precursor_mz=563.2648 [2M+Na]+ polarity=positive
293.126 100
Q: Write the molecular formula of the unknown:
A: C16H18N2O2
Q: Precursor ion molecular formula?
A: C32H36N4NaO4+
Q: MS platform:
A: Bruker timsTOF Pro 2
Q: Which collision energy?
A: 20/40/60 eV combined
Q: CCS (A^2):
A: 241.7
